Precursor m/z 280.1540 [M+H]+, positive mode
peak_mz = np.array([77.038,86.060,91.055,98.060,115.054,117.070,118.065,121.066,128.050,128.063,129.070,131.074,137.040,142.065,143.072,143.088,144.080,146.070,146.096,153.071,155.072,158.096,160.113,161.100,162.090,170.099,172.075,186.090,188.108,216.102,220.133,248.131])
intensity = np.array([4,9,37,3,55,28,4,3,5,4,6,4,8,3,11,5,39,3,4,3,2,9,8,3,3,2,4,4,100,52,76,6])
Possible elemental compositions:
C15H21NO4 (-1.2 ppm), C9H22N5O3P (+2.5 ppm), C8H18FN7O3 (+4.3 ppm), C12H22FNO5 (-5.3 ppm), C13H20F3NO2 (+7.6 ppm); 13 CHNOPSFCl formulas within 10 ppm
Give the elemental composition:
C15H21NO4
Rings/DBs:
6
Predicted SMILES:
COC(OC)C(=O)N1CCOC(C)(c2ccccc2)C1
MS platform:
Bruker timsTOF Pro 2
Which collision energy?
stepped 20/40/60 eV
Collision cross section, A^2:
244.3
